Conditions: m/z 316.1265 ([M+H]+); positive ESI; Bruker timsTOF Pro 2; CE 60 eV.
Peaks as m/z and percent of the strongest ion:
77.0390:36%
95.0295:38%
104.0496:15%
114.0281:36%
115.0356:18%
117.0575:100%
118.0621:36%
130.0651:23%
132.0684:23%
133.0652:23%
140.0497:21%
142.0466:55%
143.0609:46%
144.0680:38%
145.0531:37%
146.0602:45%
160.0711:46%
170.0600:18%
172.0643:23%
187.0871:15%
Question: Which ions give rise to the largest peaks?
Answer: 172.0643 C10H8N2O+, 144.0680 C9H8N2+, 143.0609 C9H7N2+, 142.0466 C7H6F2N+, 132.0684 C8H8N2+, 114.0281 C6H4F2+, 95.0295 C6H4F+, 77.0390 C6H5+
Question: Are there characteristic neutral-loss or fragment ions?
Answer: 77.0390 = phenyl
Question: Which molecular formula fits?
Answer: C17H15F2N3O
Question: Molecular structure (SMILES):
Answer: COc1ccc(-c2n[nH]cc2CNc2cccc(F)c2F)cc1
